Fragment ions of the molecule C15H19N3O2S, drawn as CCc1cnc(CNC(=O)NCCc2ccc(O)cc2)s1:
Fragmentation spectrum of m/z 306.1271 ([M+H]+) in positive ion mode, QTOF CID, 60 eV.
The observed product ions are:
65.0388 | 250 = C5H5+ / 77.0387 | 167 = C6H5+ / 82.0654 | 78 / 97.0109 | 93 = C5H5S+ / 99.0264 | 999 / 103.0541 | 110 = C8H7+ / 121.0651 | 75 = C8H9O+ / 126.0376 | 822 = C6H8NS+
